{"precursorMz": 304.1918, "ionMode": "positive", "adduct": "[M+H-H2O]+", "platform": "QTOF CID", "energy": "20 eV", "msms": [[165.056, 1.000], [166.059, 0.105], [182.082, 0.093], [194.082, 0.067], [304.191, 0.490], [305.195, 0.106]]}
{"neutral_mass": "321.1940", "formula": "C18H27NO4", "rdbe": "6", "smiles": "COc1ccc(OC)c(C(=O)NCC(C)(O)C2CCCCC2)c1"}
